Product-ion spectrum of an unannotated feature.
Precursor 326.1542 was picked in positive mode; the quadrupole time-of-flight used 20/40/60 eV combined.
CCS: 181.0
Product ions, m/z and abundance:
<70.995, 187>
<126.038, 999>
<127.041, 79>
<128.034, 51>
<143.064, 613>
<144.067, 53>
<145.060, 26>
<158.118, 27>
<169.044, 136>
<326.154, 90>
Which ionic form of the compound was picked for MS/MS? [M+H]+. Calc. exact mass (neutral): 325.1460. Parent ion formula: C15H24N3O3S+. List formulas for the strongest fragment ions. 169.044 C7H9N2OS+, 143.064 C6H11N2S+, 126.038 C6H8NS+. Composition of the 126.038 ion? C6H8NS+. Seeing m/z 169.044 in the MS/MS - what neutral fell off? C8H15NO2. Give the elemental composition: C15H23N3O3S. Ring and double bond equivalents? 6. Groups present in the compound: urea, thiazole. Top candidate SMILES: CCc1nc(CNC(=O)NC2CCOC3(CCOC3)C2)cs1. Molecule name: 1-{2,6-dioxaspiro[4.5]decan-9-yl}-3-[(2-ethyl-1,3-thiazol-4-yl)methyl]urea.
